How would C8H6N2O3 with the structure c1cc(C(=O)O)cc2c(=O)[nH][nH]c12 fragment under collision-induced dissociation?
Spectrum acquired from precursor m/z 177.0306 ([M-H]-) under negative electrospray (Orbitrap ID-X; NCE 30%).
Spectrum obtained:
MAJOR (>30%): [133.0404 [C7H5N2O-]]
MODERATE (5-30%): [105.0342	121.0292	177.0302 [C8H5N2O3-]]
